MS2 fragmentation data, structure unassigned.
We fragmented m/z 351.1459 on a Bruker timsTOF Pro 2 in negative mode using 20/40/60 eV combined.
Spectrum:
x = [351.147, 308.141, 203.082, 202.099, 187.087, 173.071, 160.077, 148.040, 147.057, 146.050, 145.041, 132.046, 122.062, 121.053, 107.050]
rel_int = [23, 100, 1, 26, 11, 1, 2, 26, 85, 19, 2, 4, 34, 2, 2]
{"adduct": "[M-H]-", "formula": "C19H20N4O3", "smiles": "n1c(NCC(O)CNc2nc3cc(C)ccc3o2)oc2ccc(C)cc12", "name": "1,3-bis[(5-methyl-1,3-benzoxazol-2-yl)amino]propan-2-ol"}
